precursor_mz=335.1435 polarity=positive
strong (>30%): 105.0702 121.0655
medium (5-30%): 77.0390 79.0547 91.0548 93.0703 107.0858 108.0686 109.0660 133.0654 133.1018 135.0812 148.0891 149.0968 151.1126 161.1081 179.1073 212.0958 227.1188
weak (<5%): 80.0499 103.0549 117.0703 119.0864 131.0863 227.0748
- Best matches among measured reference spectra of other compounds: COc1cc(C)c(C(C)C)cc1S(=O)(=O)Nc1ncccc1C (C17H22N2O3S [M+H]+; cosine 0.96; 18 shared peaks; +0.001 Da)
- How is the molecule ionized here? [M+H]+
- Formula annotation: C17H22N2O3S
- Class-specific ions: 91.0548 = benzyl/tropylium, 77.0390 = phenyl
- Which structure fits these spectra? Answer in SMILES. COc1cc(C)c(C(C)C)cc1S(=O)(=O)Nc1cc(C)ccn1
- Which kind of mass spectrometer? Bruker timsTOF Pro 2
- CE: 40 eV
- CCS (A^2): 182.4
